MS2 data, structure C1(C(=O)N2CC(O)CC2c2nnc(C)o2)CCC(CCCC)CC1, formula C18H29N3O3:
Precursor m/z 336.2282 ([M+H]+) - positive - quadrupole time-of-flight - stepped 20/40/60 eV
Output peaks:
68.050 [19] C4H6N+ | 83.086 [56] C6H11+ | 85.040 [17] C3H5N2O+ | 86.061 [100] C4H8NO+ | 97.102 [24] C7H13+
139.149 [20] C10H19+ | 170.093 [88] C7H12N3O2+ | 336.228 [51] C18H30N3O3+
Collision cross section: 190.2
